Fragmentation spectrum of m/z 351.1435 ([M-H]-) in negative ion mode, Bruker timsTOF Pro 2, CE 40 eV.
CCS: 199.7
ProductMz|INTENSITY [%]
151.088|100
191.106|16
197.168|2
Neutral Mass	352.1511
Formula	C17H19F3N4O
Fragments	151.088 C8H11N2O-
Rdbe	9
Smiles	CC(C)(C)c1nn(Cc2cccnc2C(F)(F)F)c(O)c1CCC#N
